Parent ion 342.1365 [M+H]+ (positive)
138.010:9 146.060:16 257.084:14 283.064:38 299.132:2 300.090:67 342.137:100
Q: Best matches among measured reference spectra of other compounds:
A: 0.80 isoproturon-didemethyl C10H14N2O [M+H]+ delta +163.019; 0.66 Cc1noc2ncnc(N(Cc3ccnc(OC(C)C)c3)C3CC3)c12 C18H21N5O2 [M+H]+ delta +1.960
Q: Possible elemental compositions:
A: C10H21F5N3O2P (+0.2 ppm), C11H21ClF5N3O (-0.3 ppm), C19H20ClN3O (-0.8 ppm), C9H20F5N5OS (-4.8 ppm); 25 CHNOPSFCl formulas within 5 ppm
Q: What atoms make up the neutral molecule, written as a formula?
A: C19H20ClN3O
Q: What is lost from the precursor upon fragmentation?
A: C3H6 (propene) to 300.090
Q: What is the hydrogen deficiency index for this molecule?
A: 11
Q: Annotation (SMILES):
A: CC(C)NC(=O)N1CC(c2ccccc2)C(c2ccc(Cl)cc2)=N1
Q: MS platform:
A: Orbitrap ID-X
Q: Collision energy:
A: NCE 20%
